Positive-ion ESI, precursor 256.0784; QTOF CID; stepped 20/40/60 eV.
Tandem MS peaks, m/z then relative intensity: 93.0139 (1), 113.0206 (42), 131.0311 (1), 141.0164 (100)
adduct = [M+H]+
neutral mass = 255.0707
fragments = 141.0164 C7H3F2O+, 113.0206 C6H3F2+
formula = C12H11F2NO3
rdbe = 7
smiles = O=C(O)CN(C(=O)c1cc(F)ccc1F)C1CC1
